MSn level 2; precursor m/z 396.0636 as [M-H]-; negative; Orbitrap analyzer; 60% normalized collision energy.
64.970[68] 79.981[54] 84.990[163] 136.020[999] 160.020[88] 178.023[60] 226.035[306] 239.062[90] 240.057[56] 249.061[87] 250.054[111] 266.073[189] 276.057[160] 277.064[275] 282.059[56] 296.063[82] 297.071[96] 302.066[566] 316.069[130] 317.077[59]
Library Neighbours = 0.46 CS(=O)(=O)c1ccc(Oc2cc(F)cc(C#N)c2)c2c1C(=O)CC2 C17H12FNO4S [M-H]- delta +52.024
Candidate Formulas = C17H14F3N3O3S (+0.2 ppm), C12H22Cl2FNO8 (+0.6 ppm), C22H11N3O5 (+2.5 ppm); 100 CHNOPSFCl formulas within 5 ppm
Formula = C17H14F3N3O3S
Class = Pyrazoles
Smiles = COc1ccc(-c2cc(C(F)F)nn2-c2ccc(S(N)(=O)=O)cc2)cc1F
Name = Deracoxib
